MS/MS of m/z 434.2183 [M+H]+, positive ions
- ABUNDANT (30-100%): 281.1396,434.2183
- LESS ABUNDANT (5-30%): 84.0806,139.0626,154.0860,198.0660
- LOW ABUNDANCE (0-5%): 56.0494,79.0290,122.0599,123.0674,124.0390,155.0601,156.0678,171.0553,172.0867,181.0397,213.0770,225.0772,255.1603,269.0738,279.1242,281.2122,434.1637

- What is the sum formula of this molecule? C24H27N5O3
- Marker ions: 84.0806 = tetrahydropyridinium (piperidine type)
- Enter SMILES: COc1ccc(NC(=O)Nc2cccc(-c3ccc(N4CCCCC4)nn3)c2)c(OC)c1
- Compound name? 3-(2,4-DIMETHOXYPHENYL)-1-{3-[6-(PIPERIDIN-1-YL)PYRIDAZIN-3-YL]PHENYL}UREA
- Instrument: Orbitrap ID-X
- Energy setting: NCE 20/45/60 merged
